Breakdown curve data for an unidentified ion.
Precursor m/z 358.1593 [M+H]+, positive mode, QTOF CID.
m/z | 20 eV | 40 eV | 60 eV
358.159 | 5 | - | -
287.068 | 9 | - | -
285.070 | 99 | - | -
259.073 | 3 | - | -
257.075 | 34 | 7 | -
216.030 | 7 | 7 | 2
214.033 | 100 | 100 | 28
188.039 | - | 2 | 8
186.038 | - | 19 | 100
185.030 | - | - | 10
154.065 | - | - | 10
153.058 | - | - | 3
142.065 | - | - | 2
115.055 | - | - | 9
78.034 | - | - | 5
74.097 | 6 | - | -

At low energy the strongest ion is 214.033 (C12H8NOS+), but at high energy 186.038 (C11H8NS+) outgrows it.
Question: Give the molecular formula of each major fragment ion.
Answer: 285.070 C15H13N2O2S+; 257.075 C14H13N2OS+; 214.033 C12H8NOS+; 186.038 C11H8NS+
Question: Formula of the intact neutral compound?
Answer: C19H23N3O2S
Question: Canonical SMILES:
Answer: CC(NC(=O)c1ccc(Sc2ccccn2)cc1)C(=O)NC(C)(C)C
